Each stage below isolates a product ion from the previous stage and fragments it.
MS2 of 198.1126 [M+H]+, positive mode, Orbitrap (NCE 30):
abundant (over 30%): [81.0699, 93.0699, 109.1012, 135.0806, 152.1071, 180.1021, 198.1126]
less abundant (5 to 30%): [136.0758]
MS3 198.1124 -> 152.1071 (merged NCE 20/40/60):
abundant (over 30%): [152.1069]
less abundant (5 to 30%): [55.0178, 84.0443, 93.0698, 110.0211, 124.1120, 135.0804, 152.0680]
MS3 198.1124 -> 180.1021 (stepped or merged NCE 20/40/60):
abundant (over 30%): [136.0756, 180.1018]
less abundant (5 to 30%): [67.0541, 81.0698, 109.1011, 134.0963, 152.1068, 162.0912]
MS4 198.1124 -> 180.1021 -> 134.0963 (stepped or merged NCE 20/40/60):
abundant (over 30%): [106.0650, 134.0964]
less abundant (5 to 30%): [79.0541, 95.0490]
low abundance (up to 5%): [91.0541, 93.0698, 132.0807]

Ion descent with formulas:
C10H16NO3+ -(CH2O2)-> C9H14NO+
C10H16NO3+ -(H2O)-> C10H14NO2+ -(CH2O2)-> C9H12N+
{"formula": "C10H15NO3", "smiles": "O=C1CC(C(=O)O)C2CCCCC2N1"}
